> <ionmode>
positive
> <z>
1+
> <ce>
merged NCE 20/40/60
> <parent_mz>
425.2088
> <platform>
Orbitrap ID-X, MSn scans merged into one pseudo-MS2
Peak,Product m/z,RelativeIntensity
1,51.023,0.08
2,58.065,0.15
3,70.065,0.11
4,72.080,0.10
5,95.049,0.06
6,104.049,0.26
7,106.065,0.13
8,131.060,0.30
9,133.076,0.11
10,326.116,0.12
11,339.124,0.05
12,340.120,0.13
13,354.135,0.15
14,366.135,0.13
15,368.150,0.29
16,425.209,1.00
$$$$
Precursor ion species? [M+H]+
Anyone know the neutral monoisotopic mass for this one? 424.2012
Elemental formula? C25H24N6O
Key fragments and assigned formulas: 368.150 C22H18N5O+, 366.135 C22H16N5O+, 354.135 C21H16N5O+, 340.120 C20H14N5O+, 326.116 C20H14N4O+, 72.080 C4H10N+, 70.065 C4H8N+, 58.065 C3H8N+
Present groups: phenol, tertiary amine, aniline nitrogen, benzene ring, piperazine, imidazole
Structure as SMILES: c1cc2nc(-c3cccc(O)c3)[nH]c2cc1-c1nc2ccc(N3CCN(C)CC3)cc2[nH]1
Give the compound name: meta-Hoechst
